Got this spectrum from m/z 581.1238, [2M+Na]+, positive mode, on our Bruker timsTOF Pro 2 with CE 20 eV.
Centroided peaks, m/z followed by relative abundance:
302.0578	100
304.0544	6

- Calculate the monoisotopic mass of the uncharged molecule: 279.0678
- Write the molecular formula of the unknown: C12H13N3O3S
